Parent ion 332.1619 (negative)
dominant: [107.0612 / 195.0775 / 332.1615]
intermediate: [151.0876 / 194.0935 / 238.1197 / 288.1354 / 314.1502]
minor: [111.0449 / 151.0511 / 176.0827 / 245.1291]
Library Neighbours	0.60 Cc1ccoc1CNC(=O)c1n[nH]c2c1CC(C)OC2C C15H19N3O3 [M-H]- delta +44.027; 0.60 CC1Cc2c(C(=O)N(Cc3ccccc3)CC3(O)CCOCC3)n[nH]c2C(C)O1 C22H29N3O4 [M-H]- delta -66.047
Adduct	[M-H]-
Formula	C17H23N3O4
Precursor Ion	C17H22N3O4-
Neutral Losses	H2O (water) to 314.1502
Groups	amide, alcohol, furan, pyrazole
Smiles	Cc1ccc(CN(CCO)C(=O)c2n[nH]c3c2CC(C)OC3C)o1
Instrument	Bruker timsTOF Pro 2
Collision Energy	20/40/60 eV combined
Ccs	189.1
